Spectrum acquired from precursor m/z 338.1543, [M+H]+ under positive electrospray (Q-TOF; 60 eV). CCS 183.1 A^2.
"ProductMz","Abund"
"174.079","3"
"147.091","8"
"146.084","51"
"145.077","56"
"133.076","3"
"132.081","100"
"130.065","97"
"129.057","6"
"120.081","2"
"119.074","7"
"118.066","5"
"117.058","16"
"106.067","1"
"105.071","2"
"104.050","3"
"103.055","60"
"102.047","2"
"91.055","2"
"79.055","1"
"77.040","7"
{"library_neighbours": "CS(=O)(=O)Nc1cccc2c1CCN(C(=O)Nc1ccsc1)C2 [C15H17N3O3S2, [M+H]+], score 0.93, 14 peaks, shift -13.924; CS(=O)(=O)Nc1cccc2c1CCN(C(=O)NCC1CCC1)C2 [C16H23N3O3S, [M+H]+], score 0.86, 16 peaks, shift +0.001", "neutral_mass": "337.1460", "candidate_formulas": "C16H23N3O3S (+3.0 ppm), C12H23N3O8 (-4.4 ppm), C13H21F2N3O5 (+6.2 ppm), C11H21F2N7OS (-7.7 ppm), C13H19N7O4 (-8.4 ppm); 46 CHNOPSFCl formulas within 10 ppm", "formula": "C16H23N3O3S", "fragments": "132.081 C9H10N+; 130.065 C9H8N+; 103.055 C8H7+", "rdbe": "7", "name": "5-methanesulfonamido-N-(3-methylbut-2-en-1-yl)-1,2,3,4-tetrahydroisoquinoline-2-carboxamide", "smiles": "c12cccc(NS(C)(=O)=O)c1CCN(C(=O)NCC=C(C)C)C2"}
